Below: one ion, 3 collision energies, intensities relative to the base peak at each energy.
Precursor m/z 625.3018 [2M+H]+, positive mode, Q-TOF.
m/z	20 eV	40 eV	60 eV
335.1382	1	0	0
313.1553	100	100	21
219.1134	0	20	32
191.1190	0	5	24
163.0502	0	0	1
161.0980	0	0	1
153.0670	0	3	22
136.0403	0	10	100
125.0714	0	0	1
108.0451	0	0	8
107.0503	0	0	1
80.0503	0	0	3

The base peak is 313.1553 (C18H21N2O3+) when the collision energy is low and 136.0403 (C7H6NO2+) when it is high.
Give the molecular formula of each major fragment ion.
313.1553 C18H21N2O3+; 219.1134 C12H15N2O2+; 191.1190 C11H15N2O+; 153.0670 C7H9N2O2+; 136.0403 C7H6NO2+
Empirical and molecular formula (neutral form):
C18H20N2O3
Annotated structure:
c1cn(C)c(=O)cc1C(=O)NC1CCCC1Oc1ccccc1
Best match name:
1-methyl-2-oxo-N-(2-phenoxycyclopentyl)-1,2-dihydropyridine-4-carboxamide
